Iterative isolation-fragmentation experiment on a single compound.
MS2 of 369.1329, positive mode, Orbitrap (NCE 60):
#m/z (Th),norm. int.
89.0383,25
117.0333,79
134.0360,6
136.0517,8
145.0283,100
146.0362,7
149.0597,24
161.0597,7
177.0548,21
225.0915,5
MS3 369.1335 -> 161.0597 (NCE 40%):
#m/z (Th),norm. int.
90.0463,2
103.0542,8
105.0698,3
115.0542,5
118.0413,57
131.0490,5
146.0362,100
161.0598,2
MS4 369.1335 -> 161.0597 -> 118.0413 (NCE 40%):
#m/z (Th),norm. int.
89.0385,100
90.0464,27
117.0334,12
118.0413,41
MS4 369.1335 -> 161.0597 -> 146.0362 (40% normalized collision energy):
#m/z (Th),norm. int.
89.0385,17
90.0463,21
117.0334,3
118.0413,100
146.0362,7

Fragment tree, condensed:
C21H21O6+ -(C11H12O4)-> C10H9O2+ -(C2H3O)-> C8H6O+
C21H21O6+ -(C11H12O4)-> C10H9O2+ -(CH3)-> C9H6O2+
What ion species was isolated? [M+H]+. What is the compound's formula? C21H20O6. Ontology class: Phenylpropanoids and polyketides > Diarylheptanoids > Linear diarylheptanoids. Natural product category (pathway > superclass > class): Shikimates and Phenylpropanoids > Diarylheptanoids > Linear diarylheptanoids. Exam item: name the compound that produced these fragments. (1E,4Z,6E)-5-hydroxy-1,7-bis(4-hydroxy-3-methoxyphenyl)hepta-1,4,6-trien-3-one. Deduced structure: COc1cc(C=CC(=O)C=C(O)C=Cc2ccc(O)c(OC)c2)ccc1O. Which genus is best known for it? Curcuma.
